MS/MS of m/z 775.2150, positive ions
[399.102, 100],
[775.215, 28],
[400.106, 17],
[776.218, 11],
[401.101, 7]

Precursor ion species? [2M+Na]+. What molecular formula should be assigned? C18H21ClN4OS. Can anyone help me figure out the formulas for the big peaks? 399.102 C18H21ClN4NaOS+. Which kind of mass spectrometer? Bruker timsTOF Pro 2. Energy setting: 20 eV. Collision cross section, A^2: 284.0.
